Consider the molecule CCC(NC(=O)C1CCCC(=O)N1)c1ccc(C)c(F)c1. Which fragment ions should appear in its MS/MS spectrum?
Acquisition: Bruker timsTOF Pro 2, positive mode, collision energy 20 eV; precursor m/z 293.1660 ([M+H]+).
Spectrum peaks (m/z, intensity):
strong (>30%): 151.093 143.083 123.061 98.061
Ion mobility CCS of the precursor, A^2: 178.9
